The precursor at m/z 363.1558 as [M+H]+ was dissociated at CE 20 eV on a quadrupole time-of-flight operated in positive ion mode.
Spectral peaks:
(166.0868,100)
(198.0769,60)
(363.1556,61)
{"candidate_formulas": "C18H22N2O6 (+2.0 ppm), C13H28FO8P (-5.7 ppm), C13H28F2N2O3S2 (-6.7 ppm); 90 CHNOPSFCl formulas within 10 ppm", "formula": "C18H22N2O6", "precursor_ion": "C18H23N2O6+", "fragments": "198.0769 C9H12NO4+, 166.0868 C9H12NO2+", "smiles": "COc1ccc(N2CC(C(=O)N3CCC(C(=O)O)C3)CC2=O)cc1OC"}
